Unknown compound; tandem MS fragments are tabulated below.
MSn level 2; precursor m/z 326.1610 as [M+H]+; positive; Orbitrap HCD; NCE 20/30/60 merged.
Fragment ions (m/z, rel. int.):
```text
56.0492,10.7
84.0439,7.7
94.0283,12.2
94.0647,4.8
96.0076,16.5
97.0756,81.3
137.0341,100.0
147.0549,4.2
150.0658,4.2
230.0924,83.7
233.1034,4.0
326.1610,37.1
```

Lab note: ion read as [M+H]+, so M = 326.1610 - 1.0073 = 325.1537 Da.
For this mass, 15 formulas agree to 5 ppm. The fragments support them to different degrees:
C17H19N5O2 -0.5 ppm, 100%
C9H21ClFN9O -1.3 ppm, 89%
C12H20ClN9 +2.2 ppm, 85%
C11H25Cl2N7 -3.5 ppm, 84%
C14H20FN5O3 -4.0 ppm, 75%
C17H19N5O2 (-0.5 ppm, RDBE 11) gives the best fit to the product ions.
So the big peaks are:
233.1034 C11H13N4O2+, loss of C6H7N
230.0924 C12H12N3O2+, loss of C5H8N2
150.0658 C7H8N3O+, loss of C10H12N2O
137.0341 C6H5N2O2+, loss of C11H15N3
97.0756 C5H9N2+, loss of C12H11N3O2
94.0647 C6H8N+, loss of C11H12N4O2
94.0283 C5H4NO+, loss of C12H16N4O
84.0439 C4H6NO+, loss of C13H14N4O
56.0492 C3H6N+, loss of C14H14N4O2
Proposed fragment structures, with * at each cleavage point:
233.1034 *C(=O)C1=C(C)NC(=O)NC1c1cn(C)nc1C
230.0924 *C1NC(=O)NC(C)=C1C(=O)Nc1ccccc1
150.0658 *C(=O)NC(*)c1cn(C)nc1C
137.0341 *C(=O)C1=C(C)NC(=O)NC1*
The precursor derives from 4-(1,3-dimethyl-1H-pyrazol-4-yl)-6-methyl-2-oxo-N-phenyl-1,2,3,4-tetrahydro-5-pyrimidinecarboxamide (C17H19N5O2), SMILES CC1=C(C(=O)Nc2ccccc2)C(c2cn(C)nc2C)NC(=O)N1.
